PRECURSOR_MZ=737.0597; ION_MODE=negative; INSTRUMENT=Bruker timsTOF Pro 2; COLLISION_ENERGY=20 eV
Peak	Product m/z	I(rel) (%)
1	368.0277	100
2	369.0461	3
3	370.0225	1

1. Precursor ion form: [2M-H]-
2. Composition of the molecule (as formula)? C15H15NO6S2
